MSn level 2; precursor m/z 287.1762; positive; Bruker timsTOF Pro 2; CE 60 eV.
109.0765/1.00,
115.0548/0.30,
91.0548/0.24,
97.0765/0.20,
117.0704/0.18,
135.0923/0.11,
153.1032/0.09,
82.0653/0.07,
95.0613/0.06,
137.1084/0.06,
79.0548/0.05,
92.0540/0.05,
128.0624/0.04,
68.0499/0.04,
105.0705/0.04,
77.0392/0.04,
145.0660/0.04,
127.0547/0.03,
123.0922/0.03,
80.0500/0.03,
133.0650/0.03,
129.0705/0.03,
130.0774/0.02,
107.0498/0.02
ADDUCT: [M+H]+
FORMULA: C17H22N2O2
SMILES: c1(C)cc(C)n(CC(O)COc2ccc3c(c2)CCC3)n1
